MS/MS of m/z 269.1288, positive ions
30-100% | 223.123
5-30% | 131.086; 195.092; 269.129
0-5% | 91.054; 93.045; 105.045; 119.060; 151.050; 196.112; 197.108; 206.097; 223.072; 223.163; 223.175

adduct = [M+H]+
neutral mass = 268.1212
candidate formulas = C9H16N8S (-1.3 ppm), C16H16N2O2 (+1.3 ppm), C11H19F3N2S (-2.2 ppm), C8H20N4O4S (+3.7 ppm), C11H17ClN6 (+4.5 ppm); 11 CHNOPSFCl formulas within 5 ppm
formula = C16H16N2O2
rdbe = 10
smiles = O=C(O)c1cccc(N2CCC(c3ccccc3)C2)n1
instrument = Orbitrap ID-X
collision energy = NCE 30%
